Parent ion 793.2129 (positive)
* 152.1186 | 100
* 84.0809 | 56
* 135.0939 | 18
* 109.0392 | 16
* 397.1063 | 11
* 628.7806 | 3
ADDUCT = [2M+H]+
NEUTRAL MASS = 396.1023
FORMULA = C17H21ClN4O3S
FRAGMENTS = 152.1186 C8H14N3+, 84.0809 C5H10N+
SMILES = c1(S(C)(=O)=O)ccc(CNC(=O)N2CCCCC2c2ncc[nH]2)cc1Cl
INSTRUMENT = Bruker timsTOF Pro 2
COLLISION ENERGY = 60 eV
CCS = 252.3
